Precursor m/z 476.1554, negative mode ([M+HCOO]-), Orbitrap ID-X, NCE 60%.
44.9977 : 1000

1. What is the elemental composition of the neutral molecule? C21H20F3N5O2
2. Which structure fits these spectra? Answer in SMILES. FC(F)(F)c1cccc(N2CCN(C(=O)c3ccc(=O)n(-c4cnn(C)c4)c3)CC2)c1
